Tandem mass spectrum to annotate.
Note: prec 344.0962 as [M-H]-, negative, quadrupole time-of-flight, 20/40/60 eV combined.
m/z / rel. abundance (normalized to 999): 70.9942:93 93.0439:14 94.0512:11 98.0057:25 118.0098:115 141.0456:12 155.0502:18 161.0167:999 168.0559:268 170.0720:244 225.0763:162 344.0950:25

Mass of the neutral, [M-H]- basis: 344.0962 + 1.0073 = 345.1035 Da
The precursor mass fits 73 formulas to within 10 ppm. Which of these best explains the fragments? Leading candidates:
C16H13F2N5O2 -0.7 ppm, 100%
C19H12FN5O +2.6 ppm, 99%
C19H15N5S -3.9 ppm, 94%
C13H14F3N5O3 -4.0 ppm, 100%
C11H16FN7O3S +4.5 ppm, 100%
On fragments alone C16H13F2N5O2 and C13H14F3N5O3 are a draw. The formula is C16H13F2N5O2 (-0.7 ppm, RDBE 12).
Can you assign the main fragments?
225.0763 C12H9N4O-, loss of C4H3F2NO
170.0720 C10H8N3-, loss of C6H4F2N2O2
168.0559 C10H6N3-, loss of C6H6F2N2O2
161.0167 C5H3F2N2O2-, loss of C11H9N3
Putative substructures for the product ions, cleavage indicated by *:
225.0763 *C(=O)N1CCc2nc[nH]c2C1c1cccnc1
170.0720 *Cc1nc[nH]c1C(*)c1cccnc1
168.0559 *Cc1nc[nH]c1C(*)c1cccnc1
161.0167 *N(*)C(=O)c1ocnc1C(F)F
Everything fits O=C(c1ocnc1C(F)F)N1CCc2nc[nH]c2C1c1cccnc1, a C16H13F2N5O2 molecule.
